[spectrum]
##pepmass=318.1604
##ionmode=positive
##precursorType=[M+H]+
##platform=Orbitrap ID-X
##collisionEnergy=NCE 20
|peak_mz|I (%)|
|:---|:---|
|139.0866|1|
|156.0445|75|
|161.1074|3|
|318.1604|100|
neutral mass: 317.1528
candidate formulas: C9H24FN5O4S (-0.6 ppm), C20H19N3O (+1.0 ppm), C17H20FN3O2 (-2.6 ppm), C12H23N5O3S (+3.0 ppm); 16 CHNOPSFCl formulas within 5 ppm
formula: C20H19N3O
fragments: 161.1074 C10H13N2+; 156.0445 C10H6NO+
groups: amide, aniline nitrogen, benzene ring, pyridine, piperazine
smiles: O=C(c1cncc2ccccc12)N1CCN(c2ccccc2)CC1
name: (isoquinolin-4-yl)(4-phenylpiperazin-1-yl)methanone
